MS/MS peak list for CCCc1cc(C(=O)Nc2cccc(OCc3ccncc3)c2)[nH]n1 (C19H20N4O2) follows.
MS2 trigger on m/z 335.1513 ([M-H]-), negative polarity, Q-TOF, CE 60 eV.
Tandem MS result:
107.038 <0.29>; 109.078 <0.04> (C6H9N2-); 134.025 <0.52> (C7H4NO2-); 143.050 <0.08>; 145.040 <0.16>; 147.019 <0.08>; 156.033 <0.04>; 158.061 <0.07>; 159.020 <0.52>; 171.044 <0.14>; 174.043 <0.09>; 199.041 <1.00>; 212.047 <0.04> (C11H6N3O2-); 213.055 <0.54> (C11H7N3O2-); 215.083 <0.07> (C12H11N2O2-); 242.094 <0.75> (C13H12N3O2-)
